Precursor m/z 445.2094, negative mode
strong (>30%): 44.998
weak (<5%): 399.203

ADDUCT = [M+HCOO]-
FORMULA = C21H28N4O4
NEUTRAL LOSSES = CH2O2 (formic acid from the adduct) to 399.203
NAME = N-[(3,5-DIMETHOXYPHENYL)METHYL]-2-[1-(2-METHOXYPYRIMIDIN-4-YL)PIPERIDIN-4-YL]ACETAMIDE
SMILES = COc1cc(CNC(=O)CC2CCN(c3ccnc(OC)n3)CC2)cc(OC)c1
INSTRUMENT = Orbitrap ID-X
COLLISION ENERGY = 20% (normalized)
